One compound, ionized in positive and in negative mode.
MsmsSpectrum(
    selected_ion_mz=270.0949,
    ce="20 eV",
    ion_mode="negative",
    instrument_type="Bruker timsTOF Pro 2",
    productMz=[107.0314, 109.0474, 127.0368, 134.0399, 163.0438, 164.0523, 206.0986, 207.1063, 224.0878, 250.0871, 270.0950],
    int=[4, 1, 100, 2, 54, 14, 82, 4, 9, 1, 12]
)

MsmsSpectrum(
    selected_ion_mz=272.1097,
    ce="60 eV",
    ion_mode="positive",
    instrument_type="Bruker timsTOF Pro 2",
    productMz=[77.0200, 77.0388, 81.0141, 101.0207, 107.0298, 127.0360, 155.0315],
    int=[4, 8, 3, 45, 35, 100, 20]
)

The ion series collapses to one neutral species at 271.1022 from 270.0949 as [M-H]-, 271.1024 from 272.1097 as [M+H]+.
formula	C13H15F2NO3
fragments	from the [M-H]- precursor, 224.0878 C12H12F2NO-, 206.0986 C12H13FNO-, 164.0523 C9H7FNO-, 163.0438 C9H6FNO-, 127.0368 C7H5F2-
smiles	C(=O)(O)CN(CCC)C(=O)c1cc(F)c(C)cc1F
name	2-[1-(2,5-difluoro-4-methylphenyl)-N-propylformamido]acetic acid
